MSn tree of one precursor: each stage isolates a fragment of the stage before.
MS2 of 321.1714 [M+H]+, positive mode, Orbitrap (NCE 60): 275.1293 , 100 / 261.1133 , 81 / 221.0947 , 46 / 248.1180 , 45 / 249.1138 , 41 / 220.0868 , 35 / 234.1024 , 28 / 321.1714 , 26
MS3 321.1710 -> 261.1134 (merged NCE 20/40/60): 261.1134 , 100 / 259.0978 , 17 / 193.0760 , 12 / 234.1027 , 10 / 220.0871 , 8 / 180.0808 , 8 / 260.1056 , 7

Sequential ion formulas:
C19H21N4O+ -(C3H8O)-> C16H13N4+
What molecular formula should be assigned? C19H20N4O. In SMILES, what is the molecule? CNc1ccc(-c2nc(N3CCOCC3)cc3ccccc23)cn1.
